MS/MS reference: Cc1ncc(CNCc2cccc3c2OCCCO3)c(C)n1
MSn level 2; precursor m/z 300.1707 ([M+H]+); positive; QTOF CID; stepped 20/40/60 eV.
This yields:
77.0390 0.093 C6H5+ / 79.0546 0.044 C6H7+ / 91.0546 0.028 C7H7+ / 105.0339 0.031 C7H5O+ / 107.0495 0.050 C7H7O+ / 117.0703 0.036 C9H9+ / 121.0760 0.052 C7H9N2+ / 123.0442 0.033 C7H7O2+ / 123.0920 0.033 C7H11N2+ / 135.0444 0.257 C8H7O2+ / 163.0759 1.000 C10H11O2+ / 178.0866 0.049 C10H12NO2+
Ion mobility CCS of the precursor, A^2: 174.1
